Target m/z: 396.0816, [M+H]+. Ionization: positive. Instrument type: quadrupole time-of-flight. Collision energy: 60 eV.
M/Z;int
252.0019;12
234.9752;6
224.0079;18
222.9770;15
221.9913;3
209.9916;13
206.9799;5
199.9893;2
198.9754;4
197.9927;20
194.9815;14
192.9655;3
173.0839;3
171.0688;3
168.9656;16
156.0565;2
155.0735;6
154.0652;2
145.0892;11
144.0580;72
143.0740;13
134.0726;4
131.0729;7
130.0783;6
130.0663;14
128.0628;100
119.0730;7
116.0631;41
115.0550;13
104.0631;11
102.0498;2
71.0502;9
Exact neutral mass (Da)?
395.0732
Note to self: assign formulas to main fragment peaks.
224.0079 C10H11BrN+, 222.9770 C10H8BrO+, 197.9927 C8H9BrN+, 194.9815 C9H8Br+, 168.9656 C7H6Br+, 144.0580 C10H8O+, 128.0628 C10H8+, 116.0631 C9H8+
Determine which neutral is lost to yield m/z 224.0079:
C8H12O4
Elemental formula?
C18H22BrNO4
Detected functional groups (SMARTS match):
ester; amide; methoxy; benzene ring; pyrrolidine; aryl bromide
Please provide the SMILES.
COC(=O)C1CN(C(=O)CC2CCCO2)CC1c1ccc(Br)cc1
Putative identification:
rac-methyl (3R,4S)-4-(4-bromophenyl)-1-[2-(oxolan-2-yl)acetyl]pyrrolidine-3-carboxylate
